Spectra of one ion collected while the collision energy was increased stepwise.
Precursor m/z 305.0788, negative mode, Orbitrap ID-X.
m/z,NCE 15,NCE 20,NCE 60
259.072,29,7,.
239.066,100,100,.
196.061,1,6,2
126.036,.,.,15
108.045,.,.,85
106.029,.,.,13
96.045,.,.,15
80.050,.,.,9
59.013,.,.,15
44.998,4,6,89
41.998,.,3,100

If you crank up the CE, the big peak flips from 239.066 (C10H11N2O5-) to 41.998 (CNO-).
Question: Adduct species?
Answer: [M+HCOO]-
Question: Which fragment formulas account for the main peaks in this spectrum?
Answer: 259.072 C10H12FN2O5-; 239.066 C10H11N2O5-; 59.013 C2H3O2-; 41.998 CNO-
Question: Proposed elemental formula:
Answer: C10H13FN2O5
Question: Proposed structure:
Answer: FC1(C)C(O)C(CO)OC1n1ccc(=O)[nH]c1=O
